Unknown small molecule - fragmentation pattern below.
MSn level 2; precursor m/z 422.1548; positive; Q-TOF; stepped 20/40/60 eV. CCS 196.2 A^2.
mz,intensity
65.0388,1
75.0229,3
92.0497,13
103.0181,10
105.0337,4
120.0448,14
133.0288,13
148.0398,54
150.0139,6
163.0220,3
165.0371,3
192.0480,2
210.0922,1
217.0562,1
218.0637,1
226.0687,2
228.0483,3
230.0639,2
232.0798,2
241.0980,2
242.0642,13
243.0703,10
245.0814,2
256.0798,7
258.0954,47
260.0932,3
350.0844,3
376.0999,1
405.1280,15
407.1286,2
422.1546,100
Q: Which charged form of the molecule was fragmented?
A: [M+H]+
Q: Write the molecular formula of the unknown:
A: C23H23N3O3S
Q: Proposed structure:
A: C(=O)(c1cccc(C(N)=O)c1)N1CCCC(c2nc(-c3ccccc3OC)cs2)C1
